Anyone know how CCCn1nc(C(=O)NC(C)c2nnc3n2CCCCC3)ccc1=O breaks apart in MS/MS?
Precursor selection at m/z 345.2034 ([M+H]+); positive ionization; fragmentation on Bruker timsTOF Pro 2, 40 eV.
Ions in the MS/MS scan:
96.0559 (8) 108.0563 (6) 122.0716 (20) 138.1030 (55) 160.1128 (10) 164.1189 (100) 165.0664 (43) 345.2044 (8)
